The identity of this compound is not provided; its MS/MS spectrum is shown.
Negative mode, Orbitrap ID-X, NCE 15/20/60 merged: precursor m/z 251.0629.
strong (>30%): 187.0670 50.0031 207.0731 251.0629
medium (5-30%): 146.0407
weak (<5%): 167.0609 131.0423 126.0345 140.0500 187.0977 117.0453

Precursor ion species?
[M-H]-
Parent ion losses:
CO2 (carbon dioxide) to 207.0731
Empirical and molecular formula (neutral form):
C12H10F2N2O2
Annotation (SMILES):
c1(C(=O)O)c(C)nn(-c2ccccc2)c1C(F)F
